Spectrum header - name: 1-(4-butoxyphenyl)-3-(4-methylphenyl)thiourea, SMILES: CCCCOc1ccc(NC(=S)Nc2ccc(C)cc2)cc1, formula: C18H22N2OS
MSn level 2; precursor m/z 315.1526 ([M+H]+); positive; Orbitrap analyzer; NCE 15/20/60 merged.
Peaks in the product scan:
m/z (Th), Abundance %, Ion
65.0383, 5.1, C5H5+
91.0539, 6.6, C7H7+
93.0570, 15.0, C6H7N+
94.0410, 6.5, C6H6O+
108.0806, 32.2, C7H10N+
110.0598, 24.4, C6H8NO+
125.0053, 4.6, 
150.0370, 10.3, C8H8NS+
152.0163, 7.0, C7H6NOS+
166.1227, 25.4, C10H16NO+
315.1528, 100.0, C18H23N2OS+
